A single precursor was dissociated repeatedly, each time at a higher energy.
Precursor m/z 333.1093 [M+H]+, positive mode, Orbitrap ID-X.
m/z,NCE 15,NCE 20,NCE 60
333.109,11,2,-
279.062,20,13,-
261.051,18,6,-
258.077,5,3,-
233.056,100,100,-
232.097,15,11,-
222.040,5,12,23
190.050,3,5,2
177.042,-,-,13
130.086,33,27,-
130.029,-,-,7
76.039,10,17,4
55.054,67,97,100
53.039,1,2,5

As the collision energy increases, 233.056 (C11H9N2O4+) gives way to 55.054 (C4H7+) as the dominant ion.
1. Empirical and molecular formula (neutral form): C16H16N2O6
2. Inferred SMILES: O=C(O)CNC(=O)c1c(O)c2ccccc2n(OCC2CC2)c1=O
3. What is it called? Desidustat
